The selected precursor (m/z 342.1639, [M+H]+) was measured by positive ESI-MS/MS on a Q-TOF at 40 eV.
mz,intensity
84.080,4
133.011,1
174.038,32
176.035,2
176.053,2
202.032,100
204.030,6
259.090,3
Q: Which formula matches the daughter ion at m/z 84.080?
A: C5H10N+
Q: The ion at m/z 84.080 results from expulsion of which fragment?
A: C14H14N2OS
Q: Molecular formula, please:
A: C19H23N3OS
Q: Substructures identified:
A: amide; secondary amine; benzene ring; piperidine; thiazole
Q: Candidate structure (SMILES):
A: Cc1nc(-c2ccc(C(=O)N(C3CCNCC3)C3CC3)cc2)cs1
